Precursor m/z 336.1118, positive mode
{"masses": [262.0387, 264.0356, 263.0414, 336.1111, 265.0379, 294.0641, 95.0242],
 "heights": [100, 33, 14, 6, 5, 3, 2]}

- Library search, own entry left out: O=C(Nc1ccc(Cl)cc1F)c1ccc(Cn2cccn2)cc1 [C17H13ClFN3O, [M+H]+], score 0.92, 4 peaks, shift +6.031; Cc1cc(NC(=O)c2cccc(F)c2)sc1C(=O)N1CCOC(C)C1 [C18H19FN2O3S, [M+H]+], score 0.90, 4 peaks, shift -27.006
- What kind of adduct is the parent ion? [M+H]+
- Possible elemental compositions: C14H17N5O3S (-2.0 ppm), C16H18ClN3O3 (+2.5 ppm), C10H23Cl2N3O5 (+9.1 ppm), C14H17ClF3N3O (+9.8 ppm); 74 CHNOPSFCl formulas within 10 ppm
- Molecular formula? C16H18ClN3O3
- Label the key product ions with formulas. 294.0641 C13H13ClN3O3+; 262.0387 C12H9ClN3O2+
- Proposed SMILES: COC(=O)c1cc(Cl)cc(C)c1NC(=O)c1ccnn1C(C)C
- Which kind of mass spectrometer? Bruker timsTOF Pro 2
- Energy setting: 20 eV
- Collision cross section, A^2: 181.0
